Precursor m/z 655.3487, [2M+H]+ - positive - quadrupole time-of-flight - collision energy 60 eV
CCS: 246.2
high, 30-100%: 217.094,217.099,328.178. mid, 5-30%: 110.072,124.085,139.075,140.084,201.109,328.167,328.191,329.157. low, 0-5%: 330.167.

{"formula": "C17H21N5O2", "fragments": "328.178 C17H22N5O2+, 217.099 C12H13N2O2+, 124.085 C6H10N3+, 110.072 C5H8N3+", "smiles": "CCn1cnnc1C1CN(CCOc2cccc(C#N)c2)CCO1"}
